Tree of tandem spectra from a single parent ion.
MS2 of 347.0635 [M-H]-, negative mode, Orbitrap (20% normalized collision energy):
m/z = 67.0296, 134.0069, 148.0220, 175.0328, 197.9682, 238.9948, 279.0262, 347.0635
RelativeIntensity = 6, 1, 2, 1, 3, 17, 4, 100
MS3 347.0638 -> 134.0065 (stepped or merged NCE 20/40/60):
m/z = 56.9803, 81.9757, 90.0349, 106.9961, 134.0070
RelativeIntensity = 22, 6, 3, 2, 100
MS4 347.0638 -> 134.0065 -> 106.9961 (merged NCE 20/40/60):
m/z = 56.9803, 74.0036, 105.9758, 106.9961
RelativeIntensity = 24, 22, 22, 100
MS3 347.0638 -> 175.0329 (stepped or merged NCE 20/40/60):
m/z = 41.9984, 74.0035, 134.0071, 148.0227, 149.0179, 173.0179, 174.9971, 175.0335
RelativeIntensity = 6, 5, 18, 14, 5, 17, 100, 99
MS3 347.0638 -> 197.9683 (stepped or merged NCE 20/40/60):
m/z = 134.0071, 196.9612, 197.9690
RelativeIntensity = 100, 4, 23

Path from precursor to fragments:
C15H15N4O2S2- -(C8H11N3O2S)-> C7H4NS- -(CHN)-> C6H3S-
C15H15N4O2S2- -(C8H11N3)-> C7H4NO2S2-
Elemental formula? C15H16N4O2S2
Which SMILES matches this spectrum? c12cc(S(=O)(=O)NC3CC(Cn4cccn4)C3)cnc1ccs2
